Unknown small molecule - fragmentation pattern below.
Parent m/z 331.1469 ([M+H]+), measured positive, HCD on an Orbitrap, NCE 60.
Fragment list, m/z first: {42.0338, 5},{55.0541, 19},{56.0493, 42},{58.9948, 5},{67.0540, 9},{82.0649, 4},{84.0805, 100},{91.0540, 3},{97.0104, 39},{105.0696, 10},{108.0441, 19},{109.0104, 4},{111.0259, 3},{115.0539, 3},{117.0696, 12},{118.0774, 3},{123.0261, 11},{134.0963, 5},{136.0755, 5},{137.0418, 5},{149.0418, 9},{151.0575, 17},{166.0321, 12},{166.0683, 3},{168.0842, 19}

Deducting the [M+H]+ adduct from the precursor gives 331.1469 - 1.0073 = 330.1396 Da.
Got 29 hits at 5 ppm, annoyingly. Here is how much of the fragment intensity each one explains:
C13H23ClN6S +0.8 ppm, 95%
C18H22N2O2S -1.7 ppm, 100%
C11H19FN8OS +2.9 ppm, 100%
Equal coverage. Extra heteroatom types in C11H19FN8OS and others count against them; C18H22N2O2S stands (-1.7 ppm, RDBE 9).
Reading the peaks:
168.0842 C9H14NS+, loss of C9H9NO2
97.0104 C5H5S+, loss of C13H18N2O2
84.0805 C5H10N+, loss of C13H13NO2S; tetrahydropyridinium (piperidine type)
56.0493 C3H6N+, loss of C15H17NO2S
55.0541 C4H7+, loss of C14H16N2O2S
Fragment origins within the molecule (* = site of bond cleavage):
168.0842 *N1CCC(c2cccs2)CC1
97.0104 *C(*)c1cccs1
84.0805 *C1CCN(*)CC1
Confirmed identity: N-(4-ethoxyphenyl)-4-(thiophen-2-yl)piperidine-1-carboxamide, C18H22N2O2S, c1(C2CCN(C(=O)Nc3ccc(OCC)cc3)CC2)cccs1
